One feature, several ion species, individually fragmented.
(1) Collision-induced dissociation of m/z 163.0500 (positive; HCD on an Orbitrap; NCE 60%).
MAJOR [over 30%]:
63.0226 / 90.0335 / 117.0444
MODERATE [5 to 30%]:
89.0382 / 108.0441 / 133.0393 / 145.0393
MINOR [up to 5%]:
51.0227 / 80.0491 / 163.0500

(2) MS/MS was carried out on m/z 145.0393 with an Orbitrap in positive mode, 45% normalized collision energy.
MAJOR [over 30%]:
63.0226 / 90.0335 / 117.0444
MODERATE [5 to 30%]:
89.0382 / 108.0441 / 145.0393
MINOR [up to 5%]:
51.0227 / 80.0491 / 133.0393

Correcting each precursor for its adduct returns 162.0427 from 163.0500 as [M+H]+, 162.0426 from 145.0393 as [M+H-H2O]+.
1. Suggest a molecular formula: C8H6N2O2
2. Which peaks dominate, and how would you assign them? from the [M+H]+ precursor, 145.0393 C8H5N2O+; 133.0393 C7H5N2O+; 117.0444 C7H5N2+
3. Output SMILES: O=C(O)c1ccc2cccnn12
